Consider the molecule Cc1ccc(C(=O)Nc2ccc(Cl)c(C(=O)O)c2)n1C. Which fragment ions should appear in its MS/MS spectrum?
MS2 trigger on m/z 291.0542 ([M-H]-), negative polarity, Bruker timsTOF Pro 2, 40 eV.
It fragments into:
large: 211.0878 161.0719. medium: 90.0331. small: 247.0646 183.0571 142.0673 91.0217.
